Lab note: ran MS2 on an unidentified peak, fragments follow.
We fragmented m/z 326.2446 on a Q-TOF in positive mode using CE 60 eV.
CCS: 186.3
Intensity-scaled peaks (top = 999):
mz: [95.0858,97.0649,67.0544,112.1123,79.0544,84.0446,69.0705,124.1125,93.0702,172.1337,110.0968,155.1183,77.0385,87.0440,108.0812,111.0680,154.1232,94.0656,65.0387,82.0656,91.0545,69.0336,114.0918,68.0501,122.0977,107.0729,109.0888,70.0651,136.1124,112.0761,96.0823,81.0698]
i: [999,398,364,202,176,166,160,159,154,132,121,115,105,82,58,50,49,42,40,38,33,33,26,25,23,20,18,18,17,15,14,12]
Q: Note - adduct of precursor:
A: [M+H]+
Q: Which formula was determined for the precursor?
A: C17H32N3O3+
Q: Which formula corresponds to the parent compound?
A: C17H31N3O3
Q: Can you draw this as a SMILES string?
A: CC1CN(C(=O)NC2CCCCC2CN)CC2(CCOCC2)O1
Q: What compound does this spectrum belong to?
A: N-[2-(aminomethyl)cyclohexyl]-2-methyl-1,9-dioxa-4-azaspiro[5.5]undecane-4-carboxamide
